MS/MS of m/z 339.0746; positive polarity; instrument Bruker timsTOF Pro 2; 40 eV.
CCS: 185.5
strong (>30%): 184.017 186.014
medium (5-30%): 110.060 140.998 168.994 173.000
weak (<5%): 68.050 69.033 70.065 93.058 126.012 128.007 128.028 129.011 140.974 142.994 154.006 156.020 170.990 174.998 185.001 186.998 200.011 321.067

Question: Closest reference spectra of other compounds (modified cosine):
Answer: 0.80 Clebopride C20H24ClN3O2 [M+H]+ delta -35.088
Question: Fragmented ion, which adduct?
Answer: [M+H]+
Question: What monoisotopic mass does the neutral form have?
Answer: 338.0669
Question: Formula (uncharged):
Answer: C15H15ClN2O5
Question: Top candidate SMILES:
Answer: COc1cc(NC(=O)Cc2c(C)noc2C)c(Cl)cc1C(=O)O
